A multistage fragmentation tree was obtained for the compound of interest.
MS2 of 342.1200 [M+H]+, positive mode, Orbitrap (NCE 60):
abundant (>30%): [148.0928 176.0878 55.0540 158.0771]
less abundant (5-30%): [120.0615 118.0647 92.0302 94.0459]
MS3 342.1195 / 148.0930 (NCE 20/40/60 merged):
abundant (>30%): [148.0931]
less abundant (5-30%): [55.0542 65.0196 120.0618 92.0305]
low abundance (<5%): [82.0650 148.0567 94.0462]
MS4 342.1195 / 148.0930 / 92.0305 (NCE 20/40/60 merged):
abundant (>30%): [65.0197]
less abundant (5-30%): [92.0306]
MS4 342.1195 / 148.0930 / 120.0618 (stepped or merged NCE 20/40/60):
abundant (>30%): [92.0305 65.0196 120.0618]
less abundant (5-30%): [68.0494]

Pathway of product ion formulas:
C14H18F2N5OS+, minus C7H6N4OS gives C7H12F2N+, minus C4H8 gives C3H4F2N+
C14H18F2N5OS+, minus C7H6N4OS gives C7H12F2N+, minus C2H4 gives C5H8F2N+
Q: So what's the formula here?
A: C14H17F2N5OS
Q: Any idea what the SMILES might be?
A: O=C(Nc1cn[nH]c1-c1nccs1)C1CCN(CC(F)F)CC1
